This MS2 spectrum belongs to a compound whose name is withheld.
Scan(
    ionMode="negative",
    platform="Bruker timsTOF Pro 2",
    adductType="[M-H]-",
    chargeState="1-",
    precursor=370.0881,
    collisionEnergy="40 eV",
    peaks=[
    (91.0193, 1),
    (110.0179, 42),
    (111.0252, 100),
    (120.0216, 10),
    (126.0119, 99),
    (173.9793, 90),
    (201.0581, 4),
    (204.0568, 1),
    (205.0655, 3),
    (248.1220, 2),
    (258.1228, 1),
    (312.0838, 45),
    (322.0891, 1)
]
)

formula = C15H18FN3O5S
smiles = Cc1cc(NS(=O)(=O)c2ccc(OCC(=O)O)c(F)c2)nn1C(C)C
